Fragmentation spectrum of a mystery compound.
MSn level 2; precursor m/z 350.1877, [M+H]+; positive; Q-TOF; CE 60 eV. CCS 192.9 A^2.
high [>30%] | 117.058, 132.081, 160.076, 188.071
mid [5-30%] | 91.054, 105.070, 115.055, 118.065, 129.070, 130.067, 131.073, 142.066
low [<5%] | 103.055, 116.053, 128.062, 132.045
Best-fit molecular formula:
C21H23N3O2
Which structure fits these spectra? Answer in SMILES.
N1(C)C(=O)CCc2cc(C(=O)NCC3NCCc4ccccc43)ccc21
Name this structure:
1-methyl-2-oxo-N-[(1,2,3,4-tetrahydroisoquinolin-1-yl)methyl]-1,2,3,4-tetrahydroquinoline-6-carboxamide
